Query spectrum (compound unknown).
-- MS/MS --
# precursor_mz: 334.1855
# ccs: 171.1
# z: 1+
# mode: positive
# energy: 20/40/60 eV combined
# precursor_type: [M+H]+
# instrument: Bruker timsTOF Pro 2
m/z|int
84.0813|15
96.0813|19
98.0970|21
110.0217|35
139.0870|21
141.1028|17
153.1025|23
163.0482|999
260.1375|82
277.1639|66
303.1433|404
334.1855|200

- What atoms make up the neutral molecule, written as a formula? C14H22F3N5O
- In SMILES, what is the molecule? CNC(=O)NCC1CCCCN1Cc1cc(C(F)(F)F)nn1C
